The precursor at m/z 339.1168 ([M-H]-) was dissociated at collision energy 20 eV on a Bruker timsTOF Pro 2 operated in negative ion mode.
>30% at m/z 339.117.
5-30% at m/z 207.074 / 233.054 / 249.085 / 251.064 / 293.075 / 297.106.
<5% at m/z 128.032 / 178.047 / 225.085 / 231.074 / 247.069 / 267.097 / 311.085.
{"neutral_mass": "340.1235", "candidate_formulas": "C11H16N8O5 (-0.9 ppm), C16H18F2N2O4 (+1.8 ppm), C11H22ClFN6OS (-2.2 ppm), C16H21ClF4O (+7.0 ppm), C11H16F4N6O2 (-8.9 ppm); 68 CHNOPSFCl formulas within 10 ppm", "formula": "C16H18F2N2O4", "groups": "ester, amide, benzene ring, pyrrolidine, aryl fluoride", "smiles": "CCOC(=O)c1cc(F)c(F)cc1NC(=O)C1CCN(C(C)=O)C1"}
